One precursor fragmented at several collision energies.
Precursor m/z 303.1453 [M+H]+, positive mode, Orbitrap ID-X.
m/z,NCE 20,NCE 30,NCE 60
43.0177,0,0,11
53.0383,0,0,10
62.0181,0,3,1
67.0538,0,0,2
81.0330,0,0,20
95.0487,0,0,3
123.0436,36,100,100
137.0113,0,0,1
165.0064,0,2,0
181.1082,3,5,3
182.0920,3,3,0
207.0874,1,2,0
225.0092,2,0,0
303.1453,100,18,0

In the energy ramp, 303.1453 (C15H19N4O3+) starts as the base peak and 123.0436 (C7H7O2+) ends as it.
1. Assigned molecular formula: C15H18N4O3
2. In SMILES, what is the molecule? Cc1cc(C(=O)Nc2nn(C)c3c2CC(C)C(=O)N3)c(C)o1
